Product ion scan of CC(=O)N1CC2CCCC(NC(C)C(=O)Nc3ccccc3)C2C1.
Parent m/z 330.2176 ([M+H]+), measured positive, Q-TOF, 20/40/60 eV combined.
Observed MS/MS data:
TALL (30-100%): 122.0968 124.1125 209.1655 330.2179 | MEDIUM (5-30%): 95.0858 105.0701 150.1282 166.1230
Collision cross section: 181.4
